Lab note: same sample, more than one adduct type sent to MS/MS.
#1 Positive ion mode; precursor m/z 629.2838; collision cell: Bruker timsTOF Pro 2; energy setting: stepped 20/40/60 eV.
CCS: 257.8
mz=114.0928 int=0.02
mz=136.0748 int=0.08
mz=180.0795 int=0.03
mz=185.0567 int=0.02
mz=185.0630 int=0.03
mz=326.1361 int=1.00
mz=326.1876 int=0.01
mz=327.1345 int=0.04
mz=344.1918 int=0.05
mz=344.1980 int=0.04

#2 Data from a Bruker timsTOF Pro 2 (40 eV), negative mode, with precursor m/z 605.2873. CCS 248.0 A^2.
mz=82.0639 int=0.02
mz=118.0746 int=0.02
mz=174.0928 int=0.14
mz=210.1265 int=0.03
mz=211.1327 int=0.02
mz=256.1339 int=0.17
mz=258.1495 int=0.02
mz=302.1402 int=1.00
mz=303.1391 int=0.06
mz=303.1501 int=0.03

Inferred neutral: 303.1473 from 629.2838 as [2M+Na]+, 303.1473 from 605.2873 as [2M-H]-
Question: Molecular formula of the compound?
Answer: C17H21NO4
Question: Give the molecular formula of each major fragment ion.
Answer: from the [2M+Na]+ precursor, 326.1361 C17H21NNaO4+; 180.0795 C11H11NNa+; 136.0748 C8H10NO+
Question: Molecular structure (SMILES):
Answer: c12cc(C(=O)N(CC(=O)O)C3CCOCC3)ccc1CCC2
